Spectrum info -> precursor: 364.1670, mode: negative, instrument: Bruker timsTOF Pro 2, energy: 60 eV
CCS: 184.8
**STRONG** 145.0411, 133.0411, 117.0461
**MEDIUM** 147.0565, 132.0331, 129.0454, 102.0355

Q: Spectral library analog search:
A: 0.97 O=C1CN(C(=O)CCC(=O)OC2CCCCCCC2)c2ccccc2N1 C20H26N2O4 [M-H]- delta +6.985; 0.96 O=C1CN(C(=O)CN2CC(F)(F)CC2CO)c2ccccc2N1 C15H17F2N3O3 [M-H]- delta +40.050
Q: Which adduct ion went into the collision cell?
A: [M-H]-
Q: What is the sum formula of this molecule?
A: C21H23N3O3
Q: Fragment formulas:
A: 147.0565 C8H7N2O-; 145.0411 C8H5N2O-; 133.0411 C7H5N2O-; 132.0331 C7H4N2O-; 129.0454 C8H5N2-; 117.0461 C7H5N2-; 102.0355 C7H4N-
Q: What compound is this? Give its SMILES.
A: Cc1ccccc1CN(C)C(=O)CCC(=O)N1CC(=O)Nc2ccccc21
